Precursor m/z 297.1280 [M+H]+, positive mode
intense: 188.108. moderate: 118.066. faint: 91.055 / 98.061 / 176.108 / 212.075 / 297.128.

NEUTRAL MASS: 296.1195
FORMULA: C14H20N2O3S
PRECURSOR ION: C14H21N2O3S+
SMILES: CCS(=O)(=O)NCc1ccc(CN2CCCC2=O)cc1
INSTRUMENT: Bruker timsTOF Pro 2
COLLISION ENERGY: 20 eV
